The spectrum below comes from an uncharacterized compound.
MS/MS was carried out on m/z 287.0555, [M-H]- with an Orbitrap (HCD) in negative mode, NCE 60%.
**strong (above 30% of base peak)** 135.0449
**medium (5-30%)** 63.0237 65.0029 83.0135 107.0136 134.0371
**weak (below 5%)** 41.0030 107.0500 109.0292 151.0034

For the [M-H]- case the neutral comes to 287.0555 + 1.0073 = 288.0628 Da.
26 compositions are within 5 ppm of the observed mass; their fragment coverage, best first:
C10H13ClN4O4 +0.8 ppm, 100%
C13H14F2O3S -1.4 ppm, 100%
C9H13N4O5P +1.5 ppm, 100%
C15H12O6 -2.1 ppm, 100%
C8H9FN6O5 +3.2 ppm, 100%
Tie-break: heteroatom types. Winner C15H12O6 (-2.1 ppm, RDBE 10); runner-up C10H13ClN4O4 needs more element kinds.
Here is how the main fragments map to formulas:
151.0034 C7H3O4-, loss of C8H8O2
135.0449 C8H7O2-, loss of C7H4O4
134.0371 C8H6O2-, loss of C7H5O4
107.0136 C6H3O2-, loss of C9H8O4
63.0237 C5H3-, loss of C10H8O6
Fragment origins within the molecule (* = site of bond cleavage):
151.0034 *Oc1cc(O)cc(O)c1C(*)=O
135.0449 *CC(*)c1ccc(O)c(O)c1
134.0371 *CC(*)c1ccc(O)c(O)c1
107.0136 *c1ccc(O)c(O)c1
So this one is Eriodictyol, C15H12O6, with SMILES O=C1CC(c2ccc(O)c(O)c2)Oc2cc(O)cc(O)c21.
NP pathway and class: Shikimates and Phenylpropanoids / Flavonoids
Producer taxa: Vicia faba, Arachis hypogaea and others
